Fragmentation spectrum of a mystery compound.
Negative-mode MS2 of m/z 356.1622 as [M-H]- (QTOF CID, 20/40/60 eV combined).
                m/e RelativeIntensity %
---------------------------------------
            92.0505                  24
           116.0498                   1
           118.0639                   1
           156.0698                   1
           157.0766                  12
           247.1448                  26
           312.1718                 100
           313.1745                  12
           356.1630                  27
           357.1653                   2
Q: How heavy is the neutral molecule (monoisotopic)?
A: 357.1689
Q: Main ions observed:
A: 312.1718 C18H22N3O2-, 157.0766 C10H9N2-, 92.0505 C6H6N-
Q: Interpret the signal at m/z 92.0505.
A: C6H6N-
Q: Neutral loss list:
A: CO2 (carbon dioxide) to 312.1718
Q: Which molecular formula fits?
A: C19H23N3O4
Q: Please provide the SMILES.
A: Cc1c(C(=O)O)cnn1-c1ccc(C(=O)NC(C)C2CCOCC2)cc1
